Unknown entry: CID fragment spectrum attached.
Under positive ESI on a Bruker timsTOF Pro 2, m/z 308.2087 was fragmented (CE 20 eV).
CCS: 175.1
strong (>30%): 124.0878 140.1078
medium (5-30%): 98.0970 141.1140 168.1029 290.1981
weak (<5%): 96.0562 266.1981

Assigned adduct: [M+H]+. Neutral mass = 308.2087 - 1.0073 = 307.2014 Da.
Formula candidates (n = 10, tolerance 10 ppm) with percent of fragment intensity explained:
C12H26FN5O3 -1.8 ppm, 100%
C15H25N5O2 +1.9 ppm, 100%
C13H30N3O3P -3.4 ppm, 95%
Tied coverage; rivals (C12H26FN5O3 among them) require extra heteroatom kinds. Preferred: C15H25N5O2, +1.9 ppm, RDBE 6.
Interpretation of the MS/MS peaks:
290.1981 C15H24N5O+, loss of water (H2O)
141.1140 C6H13N4+, loss of C9H13NO2
140.1078 C8H14NO+, loss of C7H12N4O
124.0878 C6H10N3+, loss of C9H16N2O2
98.0970 C6H12N+, loss of C9H14N4O2
Candidate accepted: CCn1nc(C)c(CNC(=O)C(CC2CCC2)NC(C)=O)n1, C15H25N5O2.
